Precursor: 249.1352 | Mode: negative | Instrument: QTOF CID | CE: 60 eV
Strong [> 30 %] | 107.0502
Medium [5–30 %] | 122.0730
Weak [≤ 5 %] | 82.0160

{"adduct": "[M-H]-", "formula": "C12H18N4O2", "fragments": "122.0730 C6H8N3-", "rdbe": "6", "smiles": "CCc1ncc(NC(=O)NC2(CO)CCC2)cn1"}
